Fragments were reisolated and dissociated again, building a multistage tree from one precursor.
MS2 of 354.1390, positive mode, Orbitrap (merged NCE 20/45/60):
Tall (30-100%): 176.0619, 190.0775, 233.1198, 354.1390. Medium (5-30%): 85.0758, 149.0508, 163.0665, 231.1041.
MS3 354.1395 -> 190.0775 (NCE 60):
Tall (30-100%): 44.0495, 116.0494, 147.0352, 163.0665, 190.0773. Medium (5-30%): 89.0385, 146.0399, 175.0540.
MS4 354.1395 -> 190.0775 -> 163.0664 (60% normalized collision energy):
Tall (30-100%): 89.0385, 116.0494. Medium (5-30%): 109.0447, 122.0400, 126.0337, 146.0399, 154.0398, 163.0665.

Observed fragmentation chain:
C15H21FN5O2S+ -(C5H12N2O2S)-> C10H9FN3+ -(CHN)-> C9H8FN2+
- Which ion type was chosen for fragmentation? [M+H]+
- Formula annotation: C15H20FN5O2S
- What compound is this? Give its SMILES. CC(C)NS(=O)(=O)N1CCN(c2ncnc3c(F)cccc23)CC1
